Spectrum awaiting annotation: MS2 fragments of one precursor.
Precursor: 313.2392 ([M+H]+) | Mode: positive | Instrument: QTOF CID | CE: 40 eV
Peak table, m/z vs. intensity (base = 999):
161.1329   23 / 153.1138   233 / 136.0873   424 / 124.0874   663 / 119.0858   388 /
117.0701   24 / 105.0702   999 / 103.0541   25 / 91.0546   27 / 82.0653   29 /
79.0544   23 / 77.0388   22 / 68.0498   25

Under [M+H]+, neutral M equals 313.2392 - 1.0073 = 312.2319 Da.
Tolerance 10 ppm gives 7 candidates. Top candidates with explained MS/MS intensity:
C19H28N4 +1.7 ppm, 100%
C16H29FN4O -2.0 ppm, 98%
C18H33ClN2 -4.2 ppm, 3%
C18H32O4 +6.0 ppm, 1%
C16H32N4S -9.1 ppm, 98%
Of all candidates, C19H28N4 explains the product ions best (+1.7 ppm, RDBE 8).
The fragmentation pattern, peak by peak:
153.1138 C7H13N4+, loss of C12H16
136.0873 C7H10N3+, loss of C12H19N
124.0874 C6H10N3+, loss of C13H19N
119.0858 C9H11+, loss of C10H18N4
105.0702 C8H9+, loss of C11H20N4
Structural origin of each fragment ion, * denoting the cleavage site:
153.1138 *NCc1nnc(C2CC2)n1C
136.0873 *Cc1nnc(C2CC2)n1C
124.0874 *c1nnc(C2CC2)n1C
105.0702 *C(*)c1ccccc1C
Formula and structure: C19H28N4; Cc1ccccc1C(NCc1nnc(C2CC2)n1C)C(C)(C)C
